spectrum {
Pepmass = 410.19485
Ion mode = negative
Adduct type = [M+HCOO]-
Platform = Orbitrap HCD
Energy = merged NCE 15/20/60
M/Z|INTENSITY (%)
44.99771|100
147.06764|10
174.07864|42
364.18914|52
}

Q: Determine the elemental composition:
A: C19H23N7O
Q: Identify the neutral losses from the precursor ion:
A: CH2O2 (formic acid from the adduct) to 364.18914
Q: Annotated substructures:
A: amide, aniline nitrogen, benzene ring, piperazine, pyrimidine
Q: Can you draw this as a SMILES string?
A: Cc1cc(N2CCN(C(=O)c3ccc(N(C)C)cc3)CC2)nc2nncn12
Q: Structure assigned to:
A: N,N-DIMETHYL-4-(4-{5-METHYL-[1,2,4]TRIAZOLO[4,3-A]PYRIMIDIN-7-YL}PIPERAZINE-1-CARBONYL)ANILINE
